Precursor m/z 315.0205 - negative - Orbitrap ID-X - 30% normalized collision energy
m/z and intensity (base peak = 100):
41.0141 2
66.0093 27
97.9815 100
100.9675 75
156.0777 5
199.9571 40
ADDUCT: [M-H]-
CANDIDATE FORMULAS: C14H9F4O2P (+0.5 ppm), C8H11F3N4O2S2 (+0.7 ppm), C16H7F3N2S (-1.4 ppm), C11H10F5O3P (-3.1 ppm); 47 CHNOPSFCl formulas within 5 ppm
FORMULA: C8H11F3N4O2S2
FRAGMENTS: 199.9571 C3HF3N3S2-; 100.9675 CF3S-; 97.9815 C2N3S-
GROUPS: alcohol; urea; thioether; trifluoromethyl
SMILES: CC(CO)CNC(=O)Nc1nnc(SC(F)(F)F)s1
